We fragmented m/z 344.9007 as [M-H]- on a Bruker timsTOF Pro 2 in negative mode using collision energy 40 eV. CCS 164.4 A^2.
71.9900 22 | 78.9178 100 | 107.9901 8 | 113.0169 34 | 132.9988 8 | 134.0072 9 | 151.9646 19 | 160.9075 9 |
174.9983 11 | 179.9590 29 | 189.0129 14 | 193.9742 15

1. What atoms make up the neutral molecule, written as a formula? C10H7BrN2O3S2
2. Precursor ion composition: C10H6BrN2O3S2-
3. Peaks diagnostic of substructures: 78.9178 = bromide
4. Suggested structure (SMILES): n1c(C(=O)O)csc1CNC(=O)c1ccc(Br)s1
